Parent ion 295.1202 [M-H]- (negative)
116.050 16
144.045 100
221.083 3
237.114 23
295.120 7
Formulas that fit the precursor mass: C16H16N4O2 (+0.5 ppm), C13H25FO2S2 (-1.8 ppm), C13H20ClF3N2 (+2.6 ppm), C13H17FN4O3 (-3.4 ppm); 30 CHNOPSFCl formulas within 10 ppm. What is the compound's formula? C16H16N4O2. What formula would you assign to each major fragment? 237.114 C14H13N4-, 144.045 C9H6NO-, 116.050 C8H6N-. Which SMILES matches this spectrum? Cc1cc(NC(=O)COc2cnc3ccccc3c2)n(C)n1. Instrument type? Bruker timsTOF Pro 2. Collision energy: stepped 20/40/60 eV. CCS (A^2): 193.8.
